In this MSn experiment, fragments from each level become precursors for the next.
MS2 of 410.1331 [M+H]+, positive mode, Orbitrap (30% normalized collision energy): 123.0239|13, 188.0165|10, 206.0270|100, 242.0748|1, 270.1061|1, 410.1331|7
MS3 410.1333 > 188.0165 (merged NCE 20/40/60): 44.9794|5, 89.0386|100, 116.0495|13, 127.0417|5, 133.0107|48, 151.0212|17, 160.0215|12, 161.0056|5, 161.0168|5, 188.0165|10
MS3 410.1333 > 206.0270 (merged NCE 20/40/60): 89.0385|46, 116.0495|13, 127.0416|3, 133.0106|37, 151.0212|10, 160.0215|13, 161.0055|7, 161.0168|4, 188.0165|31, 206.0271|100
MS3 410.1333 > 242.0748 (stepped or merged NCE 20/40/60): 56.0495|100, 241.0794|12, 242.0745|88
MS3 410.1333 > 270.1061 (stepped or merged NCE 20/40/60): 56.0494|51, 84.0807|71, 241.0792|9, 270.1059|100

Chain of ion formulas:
C22H21FN3O2S+ -(C12H15FN2O)-> C10H6NOS+
C22H21FN3O2S+ -(C9H9FO2)-> C13H12N3S+
C22H21FN3O2S+ -(C7H5FO2)-> C15H16N3S+
- Neutral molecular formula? C22H20FN3O2S
- Give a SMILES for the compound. c1cccc(-c2scnc2C(=O)N2CCCN(C(=O)c3cccc(F)c3)CC2)c1
- Title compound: 1-(3-fluorobenzoyl)-4-(5-phenyl-1,3-thiazole-4-carbonyl)-1,4-diazepane
